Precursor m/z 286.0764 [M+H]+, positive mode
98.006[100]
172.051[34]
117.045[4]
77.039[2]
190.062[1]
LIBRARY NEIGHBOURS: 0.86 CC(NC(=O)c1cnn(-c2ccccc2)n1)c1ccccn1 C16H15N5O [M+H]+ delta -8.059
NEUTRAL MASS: 285.0684
FORMULA: C13H11N5OS
FRAGMENTS: 172.051 C9H6N3O+; 98.006 C4H4NS+
SMILES: c1(C(=O)NCc2nccs2)ncn(-c2ccccc2)n1
INSTRUMENT: Bruker timsTOF Pro 2
COLLISION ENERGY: 40 eV
CCS: 167.4
